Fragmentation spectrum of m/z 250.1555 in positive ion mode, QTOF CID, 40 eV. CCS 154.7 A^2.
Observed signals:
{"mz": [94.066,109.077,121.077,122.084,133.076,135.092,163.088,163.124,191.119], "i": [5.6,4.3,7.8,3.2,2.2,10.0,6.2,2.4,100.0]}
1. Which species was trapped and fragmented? [M+H]+
2. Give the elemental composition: C13H19N3O2
3. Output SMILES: Cc1cnccc1N1CCCC(O)(CC(N)=O)C1
